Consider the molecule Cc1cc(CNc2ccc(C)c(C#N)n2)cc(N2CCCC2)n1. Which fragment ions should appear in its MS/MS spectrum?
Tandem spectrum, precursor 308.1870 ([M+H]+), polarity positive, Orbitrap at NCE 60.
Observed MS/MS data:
70.0648	6	C4H8N+
94.0648	2	C6H8N+
106.0648	4	C7H8N+
107.0726	5	C7H9N+
121.0758	3	C7H9N2+
121.0882	5
133.0757	2	C8H9N2+
133.0883	3	C9H11N+
134.0835	10	C8H10N2+
147.0914	26	C9H11N2+
148.0992	22	C9H12N2+
161.1070	4	C10H13N2+
163.1227	6	C10H15N2+
174.1150	19	C11H14N2+
175.1229	7	C11H15N2+
176.1306	100	C11H16N2+
